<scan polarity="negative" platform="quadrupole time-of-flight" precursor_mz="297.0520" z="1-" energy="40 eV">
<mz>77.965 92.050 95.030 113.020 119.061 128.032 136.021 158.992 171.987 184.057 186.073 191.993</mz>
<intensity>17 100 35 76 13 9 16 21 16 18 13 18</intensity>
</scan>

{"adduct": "[M-H]-", "formula": "C13H12F2N2O2S", "groups": "sulfonamide; benzene ring; pyridine; aryl fluoride", "smiles": "O=S(=O)(NCCc1cccnc1)c1cccc(F)c1F"}
